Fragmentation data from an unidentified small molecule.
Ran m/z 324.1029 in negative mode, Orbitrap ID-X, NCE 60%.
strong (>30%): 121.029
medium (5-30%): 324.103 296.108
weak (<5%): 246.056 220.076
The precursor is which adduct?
[M-H]-
Anyone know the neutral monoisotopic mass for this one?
325.1103
Q: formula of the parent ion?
C22H14NO2-
Major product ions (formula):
296.108 C21H14NO-; 246.056 C16H8NO2-
What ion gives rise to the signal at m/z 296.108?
C21H14NO-
What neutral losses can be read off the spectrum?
CO (carbon monoxide) to 296.108, C6H6 (benzene) to 246.056
Top-ranked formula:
C22H15NO2
Rings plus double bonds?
16
What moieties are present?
ketone, benzene ring, pyridine
SMILES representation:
O=C(c1ccccc1)c1c(-c2ccccc2)[nH]c2ccccc2c1=O
